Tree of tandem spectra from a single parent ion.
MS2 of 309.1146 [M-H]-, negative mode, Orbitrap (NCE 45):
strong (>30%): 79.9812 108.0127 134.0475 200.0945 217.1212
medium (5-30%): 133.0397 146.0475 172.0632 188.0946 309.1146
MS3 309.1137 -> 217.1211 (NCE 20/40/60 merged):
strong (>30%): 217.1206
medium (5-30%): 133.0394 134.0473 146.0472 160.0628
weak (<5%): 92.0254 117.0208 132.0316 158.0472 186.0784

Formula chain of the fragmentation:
C12H17N6O2S- -(C2H4O2S)-> C10H13N6-
- What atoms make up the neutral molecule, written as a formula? C12H18N6O2S
- What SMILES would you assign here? CCS(=O)(=O)NC1CCN(c2ncnc3nc[nH]c23)CC1
